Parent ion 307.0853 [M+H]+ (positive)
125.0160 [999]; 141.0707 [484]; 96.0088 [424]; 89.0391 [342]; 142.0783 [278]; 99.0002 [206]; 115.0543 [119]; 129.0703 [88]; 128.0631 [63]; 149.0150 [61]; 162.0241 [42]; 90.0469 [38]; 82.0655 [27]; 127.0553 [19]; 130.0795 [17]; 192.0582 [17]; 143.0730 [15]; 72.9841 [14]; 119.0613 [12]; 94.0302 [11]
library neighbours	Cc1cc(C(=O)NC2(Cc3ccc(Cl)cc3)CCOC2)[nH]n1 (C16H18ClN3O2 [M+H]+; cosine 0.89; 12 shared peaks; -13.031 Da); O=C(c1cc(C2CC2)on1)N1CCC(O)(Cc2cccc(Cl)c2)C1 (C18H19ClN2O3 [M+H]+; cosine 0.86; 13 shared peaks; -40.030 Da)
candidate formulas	C10H18ClF3N2OS (-0.1 ppm), C8H14F4N4O2S (+2.2 ppm), C15H15ClN2O3 (+3.0 ppm), C10H15FN4O4S (-5.8 ppm), C15H18Cl2F2 (+8.7 ppm); 66 CHNOPSFCl formulas within 10 ppm
formula	C15H15ClN2O3
fragments	142.0783 C11H10+, 141.0707 C11H9+, 129.0703 C10H9+, 128.0631 C10H8+, 125.0160 C7H6Cl+, 115.0543 C9H7+, 96.0088 C4H2NO2+, 89.0391 C7H5+
smiles	C1CN(C(=O)c2ccon2)CC1(O)Cc1cccc(Cl)c1
instrument	Bruker timsTOF Pro 2
collision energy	60 eV
ccs	168.4
